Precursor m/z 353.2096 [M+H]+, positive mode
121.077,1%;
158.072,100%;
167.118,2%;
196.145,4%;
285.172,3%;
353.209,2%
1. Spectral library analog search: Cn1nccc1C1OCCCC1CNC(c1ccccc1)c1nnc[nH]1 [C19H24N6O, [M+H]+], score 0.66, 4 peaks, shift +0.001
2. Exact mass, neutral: 352.2012
3. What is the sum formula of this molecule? C19H24N6O
4. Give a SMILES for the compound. O1CCCC(CNC(c2ccccn2)c2ncc[nH]2)C1c1ccnn1C
5. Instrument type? Bruker timsTOF Pro 2
6. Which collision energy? 20 eV
7. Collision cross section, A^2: 182.3
